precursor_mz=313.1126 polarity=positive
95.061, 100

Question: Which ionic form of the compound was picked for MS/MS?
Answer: [M+H]+
Question: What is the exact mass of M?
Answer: 312.1045
Question: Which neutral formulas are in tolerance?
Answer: C11H19F2N2O4P (+0.9 ppm), C16H16N4OS (+2.7 ppm), C18H17ClN2O (+7.6 ppm), C10H16ClF3N6 (-7.6 ppm); 50 CHNOPSFCl formulas within 10 ppm
Question: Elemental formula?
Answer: C16H16N4OS
Question: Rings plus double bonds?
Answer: 11
Question: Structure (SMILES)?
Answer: Cc1c(-c2ccccc2)[nH]c(SCc2nccn2C)nc1=O
Question: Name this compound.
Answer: 5-methyl-2-{[(1-methyl-1H-imidazol-2-yl)methyl]sulfanyl}-6-phenyl-1,4-dihydropyrimidin-4-one
Question: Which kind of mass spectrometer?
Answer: Bruker timsTOF Pro 2
Question: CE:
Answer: 60 eV
Question: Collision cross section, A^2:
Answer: 169.5
